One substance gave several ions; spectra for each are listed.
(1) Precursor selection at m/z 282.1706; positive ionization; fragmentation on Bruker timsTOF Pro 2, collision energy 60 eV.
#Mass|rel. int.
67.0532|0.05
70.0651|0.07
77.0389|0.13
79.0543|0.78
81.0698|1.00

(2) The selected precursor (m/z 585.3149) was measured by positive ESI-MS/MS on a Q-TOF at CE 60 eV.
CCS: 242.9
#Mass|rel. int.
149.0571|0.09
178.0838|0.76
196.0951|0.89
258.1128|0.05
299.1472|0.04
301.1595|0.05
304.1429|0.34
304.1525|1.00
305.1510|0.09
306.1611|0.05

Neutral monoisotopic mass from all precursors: 281.1633 from 282.1706 as [M+H]+; 281.1628 from 585.3149 as [2M+Na]+.
Based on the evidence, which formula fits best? C15H23NO4. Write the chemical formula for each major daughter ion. from the [2M+Na]+ precursor, 304.1525 C15H23NNaO4+; 196.0951 C8H15NNaO3+; 178.0838 C8H13NNaO2+; 149.0571 C7H10NaO2+. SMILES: O=C(O)CCN(C(=O)C1CC=CCC1)C1CCOCC1. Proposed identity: 3-[1-(cyclohex-3-en-1-yl)-N-(oxan-4-yl)formamido]propanoic acid.
